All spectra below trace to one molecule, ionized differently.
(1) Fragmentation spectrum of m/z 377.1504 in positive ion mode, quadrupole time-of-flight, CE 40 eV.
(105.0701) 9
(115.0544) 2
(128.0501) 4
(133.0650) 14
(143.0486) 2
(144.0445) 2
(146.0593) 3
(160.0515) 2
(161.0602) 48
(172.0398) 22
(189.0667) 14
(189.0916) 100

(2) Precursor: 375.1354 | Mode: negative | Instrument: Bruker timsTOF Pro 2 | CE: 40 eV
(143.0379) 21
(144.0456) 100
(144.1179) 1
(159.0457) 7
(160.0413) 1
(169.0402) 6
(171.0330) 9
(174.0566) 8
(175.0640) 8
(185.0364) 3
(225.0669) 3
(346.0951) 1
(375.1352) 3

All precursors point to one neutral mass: 376.1431 from 377.1504 as [M+H]+, 376.1427 from 375.1354 as [M-H]-.
Question: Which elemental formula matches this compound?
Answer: C22H20N2O4
Question: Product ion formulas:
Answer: from the [M-H]- precursor, 175.0640 C10H9NO2-, 174.0566 C10H8NO2-, 171.0330 C10H5NO2-, 144.0456 C9H6NO-, 143.0379 C9H5NO-
Question: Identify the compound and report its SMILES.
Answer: CCOc1cccc2cc(C(C)NC(=O)c3c[nH]c(=O)c4ccccc34)oc12
